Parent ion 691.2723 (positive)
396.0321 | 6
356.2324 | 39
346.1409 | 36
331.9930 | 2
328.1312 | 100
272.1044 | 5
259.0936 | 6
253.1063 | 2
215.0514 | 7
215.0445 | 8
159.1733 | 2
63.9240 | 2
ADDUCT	[2M+H]+
NEUTRAL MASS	345.1325
FORMULA	C17H19N3O5
SMILES	COCC1CN(C(=O)c2cc(C(=O)O)nn2-c2ccccc2)CCO1
NAME	5-[2-(methoxymethyl)morpholine-4-carbonyl]-1-phenyl-1H-pyrazole-3-carboxylic acid
INSTRUMENT	Bruker timsTOF Pro 2
COLLISION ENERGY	stepped 20/40/60 eV
CCS	259.4
